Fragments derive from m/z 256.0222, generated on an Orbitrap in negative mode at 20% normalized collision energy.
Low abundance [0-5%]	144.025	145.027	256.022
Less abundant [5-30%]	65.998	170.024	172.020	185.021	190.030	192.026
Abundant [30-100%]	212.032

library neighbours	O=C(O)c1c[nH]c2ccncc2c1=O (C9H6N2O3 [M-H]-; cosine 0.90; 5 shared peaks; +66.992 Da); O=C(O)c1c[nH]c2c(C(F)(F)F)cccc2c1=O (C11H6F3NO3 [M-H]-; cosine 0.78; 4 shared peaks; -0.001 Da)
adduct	[M-H]-
formula	C11H6F3NO3
fragments	212.032 C10H5F3NO-, 190.030 C10H5FNO2-, 172.020 C10H3FNO-, 170.024 C10H4NO2-, 65.998 C3NO-
neutral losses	CO2 (carbon dioxide) to 212.032
smiles	O=C(O)c1cnoc1-c1ccccc1C(F)(F)F
